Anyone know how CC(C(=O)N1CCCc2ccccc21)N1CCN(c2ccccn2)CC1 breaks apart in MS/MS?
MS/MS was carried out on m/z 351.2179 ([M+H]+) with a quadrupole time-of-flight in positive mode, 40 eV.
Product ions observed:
# over 30%
121.076 [C7H9N2+], 147.092 [C9H11N2+], 190.134 [C11H16N3+]
# up to 5%
78.034 [C5H4N+], 96.082 [C6H10N+]
CCS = 187.8
